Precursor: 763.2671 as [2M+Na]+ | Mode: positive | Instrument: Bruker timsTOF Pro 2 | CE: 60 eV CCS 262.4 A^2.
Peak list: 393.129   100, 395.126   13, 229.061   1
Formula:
C17H26N2O3S2
